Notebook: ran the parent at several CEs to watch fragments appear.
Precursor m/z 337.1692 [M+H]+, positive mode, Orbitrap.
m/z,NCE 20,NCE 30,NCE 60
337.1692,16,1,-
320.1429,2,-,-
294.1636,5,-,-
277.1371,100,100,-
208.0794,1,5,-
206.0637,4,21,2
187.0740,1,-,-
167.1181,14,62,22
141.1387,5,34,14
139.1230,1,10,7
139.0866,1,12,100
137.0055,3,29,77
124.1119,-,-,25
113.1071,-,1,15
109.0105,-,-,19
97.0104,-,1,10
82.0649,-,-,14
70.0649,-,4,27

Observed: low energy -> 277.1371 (C15H21N2OS+) base peak; high energy -> 139.0866 (C7H11N2O+) base peak.
1. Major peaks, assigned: 277.1371 C15H21N2OS+; 206.0637 C11H12NOS+; 167.1181 C9H15N2O+; 141.1387 C8H17N2+; 139.1230 C8H15N2+; 139.0866 C7H11N2O+; 137.0055 C7H5OS+; 124.1119 C8H14N+
2. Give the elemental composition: C16H24N4O2S
3. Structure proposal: NC(=O)NC(CC(=O)N1CCC(N2CCCC2)C1)c1cccs1
